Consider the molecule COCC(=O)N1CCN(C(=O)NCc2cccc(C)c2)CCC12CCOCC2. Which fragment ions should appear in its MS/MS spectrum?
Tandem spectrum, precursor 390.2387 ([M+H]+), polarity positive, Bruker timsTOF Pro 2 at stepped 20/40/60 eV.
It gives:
**SMALL PEAKS (<5%)** 81.0713 [C6H9+], 101.0723 [C4H9N2O+], 127.0511 [C5H7N2O2+], 159.0773 [C6H11N2O3+]
**MID-SIZE PEAKS (5-30%)** 105.0710 [C8H9+], 122.0976 [C8H12N+], 133.0983, 280.1663 [C14H22N3O3+], 390.2396 [C21H32N3O4+]
**BIG PEAKS (>30%)** 116.0715 [C5H10NO2+], 145.0979 [C6H13N2O2+], 243.1714 [C12H23N2O3+]
CCS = 187.5
